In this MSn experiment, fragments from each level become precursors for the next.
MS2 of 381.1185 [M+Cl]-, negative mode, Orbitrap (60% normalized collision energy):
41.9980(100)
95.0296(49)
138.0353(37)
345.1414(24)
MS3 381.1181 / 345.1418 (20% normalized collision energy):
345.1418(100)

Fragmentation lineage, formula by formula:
C19H20ClF2N2O2-, minus ClH gives C19H19F2N2O2-
{"formula": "C19H20F2N2O2", "smiles": "N(CC(C)(C)CNC(=O)c1cccc(F)c1)C(=O)c1cccc(F)c1"}
